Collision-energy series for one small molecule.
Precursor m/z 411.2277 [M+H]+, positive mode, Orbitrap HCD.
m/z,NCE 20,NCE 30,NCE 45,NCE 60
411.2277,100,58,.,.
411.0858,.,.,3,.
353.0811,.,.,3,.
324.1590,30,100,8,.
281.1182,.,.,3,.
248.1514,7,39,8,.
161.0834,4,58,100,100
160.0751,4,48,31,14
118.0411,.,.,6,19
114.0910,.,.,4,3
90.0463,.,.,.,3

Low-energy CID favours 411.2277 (C24H31N2O4+), whereas high-energy CID favours 161.0834 (C10H11NO+).
{"fragments": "324.1590 C20H22NO3+, 248.1514 C14H20N2O2+, 161.0834 C10H11NO+, 160.0751 C10H10NO+, 118.0411 C8H6O+", "formula": "C24H30N2O4", "smiles": "CC1(C)Cc2cccc(OCc3ccc(C(=O)NCCN4CCOCC4)cc3)c2O1"}
